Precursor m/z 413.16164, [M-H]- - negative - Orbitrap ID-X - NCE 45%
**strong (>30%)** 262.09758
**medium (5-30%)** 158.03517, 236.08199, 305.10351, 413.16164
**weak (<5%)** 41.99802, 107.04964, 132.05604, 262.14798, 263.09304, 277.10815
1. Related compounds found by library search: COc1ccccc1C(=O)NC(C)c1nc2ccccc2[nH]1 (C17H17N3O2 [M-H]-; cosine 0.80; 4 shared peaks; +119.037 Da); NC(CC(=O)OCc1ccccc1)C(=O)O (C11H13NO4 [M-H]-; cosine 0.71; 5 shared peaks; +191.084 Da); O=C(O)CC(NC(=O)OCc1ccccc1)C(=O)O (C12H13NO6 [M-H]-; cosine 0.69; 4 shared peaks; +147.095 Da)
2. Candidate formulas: C24H22N4O3 (-0.7 ppm), C17H28ClN6O2P (-2.6 ppm), C11H27ClN10O3S (+3.0 ppm), C14H31N4O6PS (-3.1 ppm), C17H27FN6OS2 (+4.2 ppm); 70 CHNOPSFCl formulas within 5 ppm
3. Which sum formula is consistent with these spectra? C24H22N4O3
4. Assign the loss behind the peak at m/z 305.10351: C7H8O
5. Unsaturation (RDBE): 16
6. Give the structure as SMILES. c1cnc2[nH]ccc2c1NC(=O)c1ccc(C(C)NC(=O)OCc2ccccc2)cc1
